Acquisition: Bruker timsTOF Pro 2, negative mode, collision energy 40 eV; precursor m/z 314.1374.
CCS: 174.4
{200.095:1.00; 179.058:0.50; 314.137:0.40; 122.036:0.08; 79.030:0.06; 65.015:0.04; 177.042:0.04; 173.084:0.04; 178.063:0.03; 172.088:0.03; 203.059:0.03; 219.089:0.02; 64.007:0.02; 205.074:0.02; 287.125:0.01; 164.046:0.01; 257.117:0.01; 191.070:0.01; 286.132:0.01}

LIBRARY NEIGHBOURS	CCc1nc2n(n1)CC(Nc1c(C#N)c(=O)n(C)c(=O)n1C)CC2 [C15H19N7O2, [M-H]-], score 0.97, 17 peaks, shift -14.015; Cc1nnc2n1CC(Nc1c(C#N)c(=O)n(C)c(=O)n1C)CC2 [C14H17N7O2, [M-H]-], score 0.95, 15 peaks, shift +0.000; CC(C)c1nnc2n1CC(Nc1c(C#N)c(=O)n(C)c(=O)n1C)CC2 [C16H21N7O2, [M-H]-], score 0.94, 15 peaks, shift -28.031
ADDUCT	[M-H]-
FORMULA	C14H17N7O2
PRECURSOR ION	C14H16N7O2-
FRAGMENTS	179.058 C7H7N4O2-, 178.063 C8H8N3O2-, 177.042 C7H5N4O2-, 173.084 C9H9N4-, 122.036 C5H4N3O-, 79.030 C4H3N2-, 65.015 C3HN2-
SMILES	Cc1nc2n(n1)CC(Nc1c(C#N)c(=O)n(C)c(=O)n1C)CC2
